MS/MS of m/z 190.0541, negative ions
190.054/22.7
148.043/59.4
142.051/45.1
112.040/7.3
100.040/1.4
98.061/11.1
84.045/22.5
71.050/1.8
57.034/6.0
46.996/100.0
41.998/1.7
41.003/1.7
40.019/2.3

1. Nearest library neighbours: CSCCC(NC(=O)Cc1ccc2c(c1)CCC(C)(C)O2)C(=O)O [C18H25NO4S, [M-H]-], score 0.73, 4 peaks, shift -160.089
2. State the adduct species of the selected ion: [M-H]-
3. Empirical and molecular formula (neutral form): C7H13NO3S
4. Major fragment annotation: 148.043 C5H10NO2S-, 142.051 C6H8NO3-, 112.040 C5H6NO2-, 98.061 C5H8NO-, 84.045 C4H6NO-, 57.034 C3H5O-, 46.996 CH3S-
5. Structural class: Organic acids and derivatives > Carboxylic acids and derivatives > Amino acids, peptides, and analogues
6. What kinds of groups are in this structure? carboxylic acid, amide, thioether
7. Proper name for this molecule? N-Acetyl-L-methionine
8. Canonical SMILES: CSCCC(NC(C)=O)C(=O)O
9. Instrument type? Orbitrap ID-X, MSn scans merged into one pseudo-MS2
10. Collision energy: stepped or merged NCE 20/30/40/60
